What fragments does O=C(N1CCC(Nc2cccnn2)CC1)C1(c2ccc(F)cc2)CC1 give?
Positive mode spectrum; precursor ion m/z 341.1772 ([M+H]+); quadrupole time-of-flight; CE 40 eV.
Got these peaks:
135.0613 , 100 "C9H8F+"
115.0548 , 14
133.0453 , 6 "C9H6F+"
109.0454 , 4 "C7H6F+"
